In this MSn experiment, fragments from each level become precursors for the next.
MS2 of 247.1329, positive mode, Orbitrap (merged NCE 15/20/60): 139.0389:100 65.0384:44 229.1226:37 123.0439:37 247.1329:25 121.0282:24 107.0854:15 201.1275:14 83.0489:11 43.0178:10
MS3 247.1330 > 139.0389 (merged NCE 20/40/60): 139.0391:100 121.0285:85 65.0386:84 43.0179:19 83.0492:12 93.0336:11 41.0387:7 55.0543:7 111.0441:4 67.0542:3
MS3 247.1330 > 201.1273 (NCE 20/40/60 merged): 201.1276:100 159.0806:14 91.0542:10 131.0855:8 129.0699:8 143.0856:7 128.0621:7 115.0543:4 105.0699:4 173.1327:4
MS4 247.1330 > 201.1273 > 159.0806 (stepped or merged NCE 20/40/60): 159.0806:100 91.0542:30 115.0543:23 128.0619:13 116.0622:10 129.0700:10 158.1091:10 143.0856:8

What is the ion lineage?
C15H19O3+ -(CH2O2)-> C14H17O+ -(C3H6)-> C11H11O+
Adduct: [M+H]+
Formula: C15H18O3
Class: Prenol lipids / Sesquiterpenoids
Np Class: Terpenoids > Sesquiterpenoids > Germacrane sesquiterpenoids
Smiles: CC1=CCCC2(C)OC2C(=O)c2c(C)coc2C1
Name: Zederone
Main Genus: Curcuma
